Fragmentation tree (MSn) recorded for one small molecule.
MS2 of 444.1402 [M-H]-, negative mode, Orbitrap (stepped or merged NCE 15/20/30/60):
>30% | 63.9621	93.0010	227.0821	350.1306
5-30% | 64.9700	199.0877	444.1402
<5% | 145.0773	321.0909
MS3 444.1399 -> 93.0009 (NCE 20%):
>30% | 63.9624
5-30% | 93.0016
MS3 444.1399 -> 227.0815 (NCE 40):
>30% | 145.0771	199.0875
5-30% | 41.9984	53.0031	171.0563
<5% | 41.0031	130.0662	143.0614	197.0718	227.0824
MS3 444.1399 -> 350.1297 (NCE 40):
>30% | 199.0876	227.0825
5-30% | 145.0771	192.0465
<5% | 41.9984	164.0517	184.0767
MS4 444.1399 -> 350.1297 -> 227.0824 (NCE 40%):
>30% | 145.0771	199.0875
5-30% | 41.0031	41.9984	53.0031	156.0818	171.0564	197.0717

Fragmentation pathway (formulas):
C22H23FN3O4S- -(C20H18FN3O2)-> C2H5O2S-
C22H23FN3O4S- -(C9H12FNO2S)-> C13H11N2O2-
C22H23FN3O4S- -(C2H6O2S)-> C20H17FN3O2- -(C7H6FN)-> C13H11N2O2-
{"formula": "C22H24FN3O4S", "smiles": "C1(C(=O)Nc2ccc3c(c2)CCCN3S(=O)(=O)CC)CC(=O)N(c2ccc(F)cc2)C1"}
